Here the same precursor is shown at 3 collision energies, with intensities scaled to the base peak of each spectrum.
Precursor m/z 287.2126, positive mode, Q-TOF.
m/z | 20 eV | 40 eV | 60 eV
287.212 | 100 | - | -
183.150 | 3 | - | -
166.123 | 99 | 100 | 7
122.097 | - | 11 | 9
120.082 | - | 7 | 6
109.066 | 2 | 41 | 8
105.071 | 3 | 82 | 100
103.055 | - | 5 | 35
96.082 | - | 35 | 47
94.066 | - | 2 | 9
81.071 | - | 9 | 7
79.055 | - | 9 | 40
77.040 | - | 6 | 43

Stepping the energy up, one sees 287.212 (C18H27N2O+) lose its lead to 105.071 (C8H9+).
1. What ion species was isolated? [M+H]+
2. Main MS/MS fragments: 166.123 C10H16NO+; 122.097 C8H12N+; 109.066 C7H9O+; 105.071 C8H9+; 103.055 C8H7+; 96.082 C6H10N+; 79.055 C6H7+; 77.040 C6H5+
3. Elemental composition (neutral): C18H26N2O
4. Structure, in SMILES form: CC(NC(=O)C1(C2CCN(C)CC2)CC1)c1ccccc1
